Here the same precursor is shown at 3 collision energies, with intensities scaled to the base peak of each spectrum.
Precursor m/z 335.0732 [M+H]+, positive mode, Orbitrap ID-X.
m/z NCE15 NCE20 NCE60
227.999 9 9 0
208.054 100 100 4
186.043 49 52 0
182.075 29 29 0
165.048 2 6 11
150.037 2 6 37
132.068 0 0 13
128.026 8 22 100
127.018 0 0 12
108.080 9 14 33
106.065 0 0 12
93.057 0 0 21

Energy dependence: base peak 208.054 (C9H10N3OS+) at low CE -> 128.026 (C6H7ClN+) at high CE.
Q: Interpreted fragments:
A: 208.054 C9H10N3OS+; 186.043 C7H9ClN3O+; 182.075 C8H12N3S+; 165.048 C8H9N2S+; 150.037 C8H8NS+; 128.026 C6H7ClN+; 108.080 C7H10N+; 106.065 C7H8N+
Q: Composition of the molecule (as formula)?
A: C15H15ClN4OS
Q: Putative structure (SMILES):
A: Cc1ccc(NC(=S)NNC(=O)Nc2ccc(Cl)cc2)cc1
